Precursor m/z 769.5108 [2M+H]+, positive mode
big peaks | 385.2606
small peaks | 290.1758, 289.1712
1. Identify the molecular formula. C22H32N4O2
2. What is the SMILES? CC1(C(=O)NCC2CN(C(=O)C(C3CC3)C3CC3)CC2c2cncn2C)CC1
3. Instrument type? Bruker timsTOF Pro 2
4. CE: 40 eV
5. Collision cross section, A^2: 289.0
